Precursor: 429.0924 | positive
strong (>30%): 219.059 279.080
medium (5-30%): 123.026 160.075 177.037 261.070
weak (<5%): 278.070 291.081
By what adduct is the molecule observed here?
[M+H]+
Neutral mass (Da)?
428.0864
Give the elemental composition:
C21H20N2O4S2
Which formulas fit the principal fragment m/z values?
279.080 C13H15N2O3S+; 219.059 C11H11N2OS+; 123.026 C7H7S+
Resolved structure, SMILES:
c1cc(-c2nc(NC(=O)CSc3ccccc3)sc2CCC(=O)O)ccc1OC
Instrument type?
Orbitrap ID-X
CE:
NCE 45%
